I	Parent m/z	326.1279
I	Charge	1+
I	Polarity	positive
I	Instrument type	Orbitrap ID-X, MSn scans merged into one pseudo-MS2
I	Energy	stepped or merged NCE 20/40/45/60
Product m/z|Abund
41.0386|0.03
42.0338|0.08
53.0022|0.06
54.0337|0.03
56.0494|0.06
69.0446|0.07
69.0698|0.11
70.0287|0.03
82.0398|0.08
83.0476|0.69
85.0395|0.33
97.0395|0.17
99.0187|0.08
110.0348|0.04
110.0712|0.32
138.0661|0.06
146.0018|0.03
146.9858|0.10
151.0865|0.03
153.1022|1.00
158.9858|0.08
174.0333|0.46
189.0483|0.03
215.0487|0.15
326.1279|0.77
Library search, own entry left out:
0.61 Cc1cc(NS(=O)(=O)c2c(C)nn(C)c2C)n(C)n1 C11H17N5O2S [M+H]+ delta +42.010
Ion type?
[M+H]+
Neutral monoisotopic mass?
325.1209
State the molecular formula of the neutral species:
C13H19N5O3S
In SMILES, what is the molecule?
CCn1nccc1NS(=O)(=O)c1cnn2c1OCC(C)(C)C2
